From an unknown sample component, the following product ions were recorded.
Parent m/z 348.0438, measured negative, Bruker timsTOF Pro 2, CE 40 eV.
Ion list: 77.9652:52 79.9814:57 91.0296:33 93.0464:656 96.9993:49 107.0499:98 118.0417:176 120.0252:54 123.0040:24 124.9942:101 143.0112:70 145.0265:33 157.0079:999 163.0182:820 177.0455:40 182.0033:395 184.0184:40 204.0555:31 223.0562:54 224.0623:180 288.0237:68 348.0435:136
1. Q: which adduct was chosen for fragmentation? [M-H]-
2. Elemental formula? C13H11F4N3O2S
3. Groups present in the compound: aniline nitrogen; sulfonamide; benzene ring; pyridine; trifluoromethyl; aryl fluoride
4. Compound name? 2-({[4-fluoro-2-(trifluoromethyl)phenyl]methyl}amino)pyridine-3-sulfonamide
5. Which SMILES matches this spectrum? NS(=O)(=O)c1cccnc1NCc1ccc(F)cc1C(F)(F)F
